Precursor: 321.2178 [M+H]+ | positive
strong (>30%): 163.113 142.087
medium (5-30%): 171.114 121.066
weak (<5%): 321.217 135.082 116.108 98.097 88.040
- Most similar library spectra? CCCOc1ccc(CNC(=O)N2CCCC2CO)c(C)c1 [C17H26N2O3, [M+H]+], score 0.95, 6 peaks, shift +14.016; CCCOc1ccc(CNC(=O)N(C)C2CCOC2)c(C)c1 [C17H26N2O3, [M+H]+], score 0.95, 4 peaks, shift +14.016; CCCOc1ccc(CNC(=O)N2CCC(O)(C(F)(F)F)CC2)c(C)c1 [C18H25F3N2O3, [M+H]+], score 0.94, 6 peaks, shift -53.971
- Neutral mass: 320.2100
- From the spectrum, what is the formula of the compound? C18H28N2O3
- The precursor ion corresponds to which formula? C18H29N2O3+
- Peak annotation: 171.114 C8H15N2O2+; 163.113 C11H15O+; 142.087 C7H12NO2+; 121.066 C8H9O+
- SMILES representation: CCCOc1ccc(CNC(=O)N2CCCC(CO)C2)c(C)c1
- Instrument: Bruker timsTOF Pro 2
- Which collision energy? 20 eV
- Collision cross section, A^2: 184.9
